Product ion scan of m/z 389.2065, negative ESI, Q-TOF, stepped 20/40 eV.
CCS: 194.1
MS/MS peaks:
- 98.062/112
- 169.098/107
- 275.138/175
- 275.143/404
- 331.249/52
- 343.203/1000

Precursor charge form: [M+HCOO]-
neutral_monoisotopic_mass: 344.2100
Formula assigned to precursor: C21H29N2O5-
Write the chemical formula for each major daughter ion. 343.203 C20H27N2O3-; 275.138 C15H19N2O3-; 169.098 C8H13N2O2-; 98.062 C5H8NO-
Give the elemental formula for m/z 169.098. C8H13N2O2-
Which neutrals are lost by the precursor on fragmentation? CH2O2 (formic acid from the adduct) to 343.203
Formula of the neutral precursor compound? C20H28N2O3
Degrees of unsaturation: 8
Substructures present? amide, benzene ring
Best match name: N-{[2-(cyclopentyloxy)phenyl]methyl}-3-[(2-methylcyclopropyl)formamido]propanamide
Top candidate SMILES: CC1CC1C(=O)NCCC(=O)NCc1ccccc1OC1CCCC1
